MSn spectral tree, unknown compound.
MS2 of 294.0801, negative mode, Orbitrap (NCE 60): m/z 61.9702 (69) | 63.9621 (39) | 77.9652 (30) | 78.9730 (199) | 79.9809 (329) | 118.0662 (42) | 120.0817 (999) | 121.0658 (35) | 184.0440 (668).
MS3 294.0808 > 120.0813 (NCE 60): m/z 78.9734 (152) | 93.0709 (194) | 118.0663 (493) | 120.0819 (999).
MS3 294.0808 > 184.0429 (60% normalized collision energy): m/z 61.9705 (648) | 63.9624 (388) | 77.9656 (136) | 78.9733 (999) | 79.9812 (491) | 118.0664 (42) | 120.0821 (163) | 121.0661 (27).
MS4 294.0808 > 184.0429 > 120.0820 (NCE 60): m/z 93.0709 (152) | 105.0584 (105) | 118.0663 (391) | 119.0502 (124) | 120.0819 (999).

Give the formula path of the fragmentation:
C14H16NO4S- -(C6H6O2)-> C8H10NO2S-
Adduct	[M-H]-
Formula	C14H17NO4S
Smiles	Cc1ccc(S(=O)(=O)NC2C=CC(C(=O)O)C2)cc1C
